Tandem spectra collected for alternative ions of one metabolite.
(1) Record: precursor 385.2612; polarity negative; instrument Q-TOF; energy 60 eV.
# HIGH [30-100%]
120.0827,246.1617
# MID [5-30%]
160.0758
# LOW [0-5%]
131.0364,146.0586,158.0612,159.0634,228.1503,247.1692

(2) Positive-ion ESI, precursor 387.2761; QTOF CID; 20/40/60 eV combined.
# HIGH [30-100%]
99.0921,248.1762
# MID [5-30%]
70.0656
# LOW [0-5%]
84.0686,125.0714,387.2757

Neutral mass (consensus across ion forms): 386.2685 from 385.2612 as [M-H]-; 386.2688 from 387.2761 as [M+H]+
formula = C22H34N4O2
fragments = from the [M-H]- precursor, 246.1617 C14H20N3O-, 228.1503 C14H18N3-, 160.0758 C10H10NO-, 158.0612 C10H8NO-, 120.0827 C8H10N-
smiles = CCc1ccccc1NC(=O)CN1CCN(C(=O)NC2CCC(C)CC2)CC1
